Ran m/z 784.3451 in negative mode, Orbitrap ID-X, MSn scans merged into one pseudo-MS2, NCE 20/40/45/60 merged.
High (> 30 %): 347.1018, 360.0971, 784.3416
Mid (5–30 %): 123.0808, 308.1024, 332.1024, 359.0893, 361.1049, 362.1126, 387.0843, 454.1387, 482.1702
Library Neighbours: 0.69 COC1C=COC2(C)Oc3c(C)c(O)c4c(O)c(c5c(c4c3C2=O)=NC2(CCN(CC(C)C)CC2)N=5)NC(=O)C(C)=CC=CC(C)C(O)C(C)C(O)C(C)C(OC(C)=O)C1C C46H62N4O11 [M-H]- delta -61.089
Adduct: [M-H]-
Formula: C43H51N3O11
Class: Phenylpropanoids and polyketides > Macrolactams
Name: Rifaximin
Smiles: COC1C=COC2(C)Oc3c(C)c(O)c4c(O)c(c5c(nc6cc(C)ccn65)c4c3C2=O)NC(=O)C(C)=CC=CC(C)C(O)C(C)C(O)C(C)C(OC(C)=O)C1C
